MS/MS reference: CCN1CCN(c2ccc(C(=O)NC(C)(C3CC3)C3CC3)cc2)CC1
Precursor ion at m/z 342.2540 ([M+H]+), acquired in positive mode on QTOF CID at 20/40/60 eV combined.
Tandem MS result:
less abundant, 5-30%: 72.081; 109.102; 120.081; 163.087; 191.155; 217.134; 234.160
abundant, 30-100%: 342.255
Collision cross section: 204.2
